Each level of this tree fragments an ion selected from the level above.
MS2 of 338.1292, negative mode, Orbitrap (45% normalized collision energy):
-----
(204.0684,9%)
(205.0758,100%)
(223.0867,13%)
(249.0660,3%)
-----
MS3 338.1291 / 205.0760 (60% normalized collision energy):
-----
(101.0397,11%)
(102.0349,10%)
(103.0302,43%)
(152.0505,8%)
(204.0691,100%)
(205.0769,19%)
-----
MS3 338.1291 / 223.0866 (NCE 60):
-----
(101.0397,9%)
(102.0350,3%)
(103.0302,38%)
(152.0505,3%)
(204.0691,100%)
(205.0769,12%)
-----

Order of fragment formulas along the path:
C22H16N3O-, minus C8H7NO gives C14H9N2-
Precursor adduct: [M-H]-. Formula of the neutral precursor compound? C22H17N3O. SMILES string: Cc1cccc(NC(=O)c2cc(-c3ccncc3)nc3ccccc23)c1.
